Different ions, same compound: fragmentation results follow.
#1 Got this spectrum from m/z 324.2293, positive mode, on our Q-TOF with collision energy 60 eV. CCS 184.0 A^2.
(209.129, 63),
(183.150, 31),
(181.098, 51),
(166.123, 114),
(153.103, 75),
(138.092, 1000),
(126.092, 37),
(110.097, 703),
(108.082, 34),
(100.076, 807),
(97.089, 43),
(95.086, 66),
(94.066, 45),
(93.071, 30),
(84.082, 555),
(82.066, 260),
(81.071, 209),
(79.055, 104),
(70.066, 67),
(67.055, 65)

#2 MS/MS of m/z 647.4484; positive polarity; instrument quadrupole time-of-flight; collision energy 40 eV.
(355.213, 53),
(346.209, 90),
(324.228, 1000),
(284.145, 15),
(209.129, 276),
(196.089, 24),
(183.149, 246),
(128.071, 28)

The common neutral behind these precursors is 323.2220 from 324.2293 as [M+H]+; 323.2206 from 647.4484 as [2M+H]+.
formula	C17H29N3O3
fragments	from the [2M+H]+ precursor, 324.228 C17H30N3O3+; 209.129 C11H17N2O2+; 183.149 C10H19N2O+
smiles	O=C(NC1CCC(O)CC1)N1CCC(N2CCCCC2=O)CC1
